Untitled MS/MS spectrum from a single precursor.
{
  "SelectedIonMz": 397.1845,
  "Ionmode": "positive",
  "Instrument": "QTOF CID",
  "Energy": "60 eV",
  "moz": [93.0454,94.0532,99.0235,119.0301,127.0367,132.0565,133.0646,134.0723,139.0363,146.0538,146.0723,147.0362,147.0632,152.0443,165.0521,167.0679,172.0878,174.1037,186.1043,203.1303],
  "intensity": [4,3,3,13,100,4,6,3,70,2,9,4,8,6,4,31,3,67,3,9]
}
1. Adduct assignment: [M+H]+
2. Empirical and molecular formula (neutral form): C22H22F2N4O
3. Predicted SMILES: N1(C(=O)C2(c3ccc(F)cc3F)CCC2)CCCC(c2nnc3ccccn23)C1
